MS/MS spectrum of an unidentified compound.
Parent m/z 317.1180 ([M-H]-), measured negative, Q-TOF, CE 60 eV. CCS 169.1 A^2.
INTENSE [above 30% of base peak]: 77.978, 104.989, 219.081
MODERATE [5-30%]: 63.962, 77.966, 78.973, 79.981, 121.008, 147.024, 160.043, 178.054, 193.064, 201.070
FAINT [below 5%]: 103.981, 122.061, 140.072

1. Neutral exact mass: 318.1249
2. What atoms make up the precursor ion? C13H21N2O5S-
3. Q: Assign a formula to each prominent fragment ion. 219.081 C8H15N2O3S-, 121.008 C2H5N2O2S-, 104.989 C2H3NO2S-, 79.981 H2NO2S-, 78.973 HNO2S-, 77.978 CH2O2S-, 77.966 NO2S-, 63.962 O2S-
4. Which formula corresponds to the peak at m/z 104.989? C2H3NO2S-
5. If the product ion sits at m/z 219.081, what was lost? C5H6O2
6. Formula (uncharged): C13H22N2O5S
7. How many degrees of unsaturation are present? 4
8. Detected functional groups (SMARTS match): carboxylic acid, sulfonamide, morpholine, pyrrolidine
9. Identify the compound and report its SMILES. CC1(C)CN(S(=O)(=O)N2C3CCC2C(C(=O)O)C3)CCO1
